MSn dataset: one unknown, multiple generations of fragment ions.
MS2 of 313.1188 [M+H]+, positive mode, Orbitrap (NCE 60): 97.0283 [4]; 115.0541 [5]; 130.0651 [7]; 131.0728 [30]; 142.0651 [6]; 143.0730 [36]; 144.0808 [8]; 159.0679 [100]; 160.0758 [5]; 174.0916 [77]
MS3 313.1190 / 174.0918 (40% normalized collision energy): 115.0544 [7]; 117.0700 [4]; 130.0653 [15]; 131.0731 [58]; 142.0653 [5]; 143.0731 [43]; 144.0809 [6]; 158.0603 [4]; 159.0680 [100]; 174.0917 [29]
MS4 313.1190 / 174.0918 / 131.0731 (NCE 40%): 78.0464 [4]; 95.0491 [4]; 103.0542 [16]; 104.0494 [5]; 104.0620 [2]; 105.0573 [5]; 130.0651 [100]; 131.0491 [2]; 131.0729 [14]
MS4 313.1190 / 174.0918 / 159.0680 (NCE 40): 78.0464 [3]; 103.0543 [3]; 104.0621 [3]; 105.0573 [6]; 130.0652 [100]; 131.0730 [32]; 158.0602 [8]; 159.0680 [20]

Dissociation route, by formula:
C17H17N2O4+, minus C6H5NO3 gives C11H12NO+, minus C2H3O gives C9H9N+
C17H17N2O4+, minus C6H5NO3 gives C11H12NO+, minus CH3 gives C10H9NO+
formula	C17H16N2O4
class	Indoles
smiles	COc1ccc2[nH]cc(CCNC(=O)c3cc(=O)cco3)c2c1
name	Piromelatine
